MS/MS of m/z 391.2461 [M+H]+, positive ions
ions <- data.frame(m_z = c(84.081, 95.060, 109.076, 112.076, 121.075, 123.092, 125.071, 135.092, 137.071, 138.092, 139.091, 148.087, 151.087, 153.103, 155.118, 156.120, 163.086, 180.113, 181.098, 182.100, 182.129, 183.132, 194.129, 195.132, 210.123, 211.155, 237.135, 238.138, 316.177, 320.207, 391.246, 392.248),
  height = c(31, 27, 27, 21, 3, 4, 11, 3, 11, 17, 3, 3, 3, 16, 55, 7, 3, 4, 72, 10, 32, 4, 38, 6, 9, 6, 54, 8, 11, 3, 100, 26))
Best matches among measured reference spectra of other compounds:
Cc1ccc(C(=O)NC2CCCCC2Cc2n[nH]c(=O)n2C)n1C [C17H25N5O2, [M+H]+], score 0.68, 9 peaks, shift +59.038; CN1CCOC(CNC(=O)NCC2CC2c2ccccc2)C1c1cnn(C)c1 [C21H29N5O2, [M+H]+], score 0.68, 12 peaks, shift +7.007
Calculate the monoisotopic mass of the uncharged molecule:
390.2379
Molecular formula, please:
C19H30N6O3
Exercise: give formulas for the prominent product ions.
237.135 C11H17N4O2+, 181.098 C9H13N2O2+, 155.118 C8H15N2O+
What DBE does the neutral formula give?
8
Substructure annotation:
lactam, tertiary amine, urea, piperidine, morpholine, pyrazole
Report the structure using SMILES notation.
CN1CCOC(CNC(=O)NC2CC3CCCCN3C2=O)C1c1cnn(C)c1
Instrument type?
Bruker timsTOF Pro 2
Which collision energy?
stepped 20/40/60 eV
CCS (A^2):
194.9
